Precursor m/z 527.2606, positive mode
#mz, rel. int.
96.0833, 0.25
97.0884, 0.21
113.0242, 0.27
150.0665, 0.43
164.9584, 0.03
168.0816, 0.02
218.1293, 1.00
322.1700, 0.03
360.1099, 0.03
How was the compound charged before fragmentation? [2M+H]+
Which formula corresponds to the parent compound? C13H17N3O3
Putative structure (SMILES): Cc1ccc(C(=O)N2CCCC(C)(C(=O)O)C2)nn1
MS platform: Bruker timsTOF Pro 2
Which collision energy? 60 eV
Collision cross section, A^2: 232.1
